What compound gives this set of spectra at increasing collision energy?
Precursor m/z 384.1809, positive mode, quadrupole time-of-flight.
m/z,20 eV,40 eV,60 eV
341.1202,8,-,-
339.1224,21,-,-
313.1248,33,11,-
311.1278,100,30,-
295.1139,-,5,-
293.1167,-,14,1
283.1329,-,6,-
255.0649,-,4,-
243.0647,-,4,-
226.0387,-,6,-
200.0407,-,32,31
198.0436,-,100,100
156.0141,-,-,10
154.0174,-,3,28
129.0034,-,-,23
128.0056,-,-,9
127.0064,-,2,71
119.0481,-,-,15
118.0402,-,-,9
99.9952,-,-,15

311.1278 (C14H20ClN4O2+) dominates at low energy and 198.0436 (C8H9ClN3O+) at high energy.
Question: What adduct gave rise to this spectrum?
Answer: [M+H]+
Question: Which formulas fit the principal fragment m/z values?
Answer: 339.1224 C15H20ClN4O3+, 311.1278 C14H20ClN4O2+, 293.1167 C14H18ClN4O+, 198.0436 C8H9ClN3O+, 154.0174 C6H5ClN3+
Question: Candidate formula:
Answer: C17H26ClN5O3
Question: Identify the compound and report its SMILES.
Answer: CC(C)CC(NC(=O)c1nc(N2CCOCC2)ncc1Cl)C(=O)N(C)C
